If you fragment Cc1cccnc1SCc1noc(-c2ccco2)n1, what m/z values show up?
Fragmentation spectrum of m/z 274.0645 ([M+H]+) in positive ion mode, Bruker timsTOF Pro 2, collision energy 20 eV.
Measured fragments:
mz=274.0648, y=427, ann=C13H12N3O2S+
mz=256.0545, y=55, ann=C13H10N3OS+
mz=231.0591, y=48
mz=181.0434, y=152
mz=163.0327, y=893
mz=154.0328, y=62
mz=153.0485, y=104
mz=151.0351, y=100
mz=150.0427, y=349, ann=C7H6N2O2+
mz=149.0351, y=142, ann=C7H5N2O2+
mz=138.0377, y=39, ann=C7H8NS+
mz=136.0218, y=65, ann=C7H6NS+
mz=126.0376, y=1000, ann=C6H8NS+
mz=125.0300, y=152, ann=C6H7NS+
mz=124.0397, y=95
mz=121.0401, y=40, ann=C6H5N2O+
mz=119.0609, y=137
mz=95.0134, y=171
mz=94.0293, y=198
mz=92.0501, y=203, ann=C6H6N+
Ion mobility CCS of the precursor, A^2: 156.6
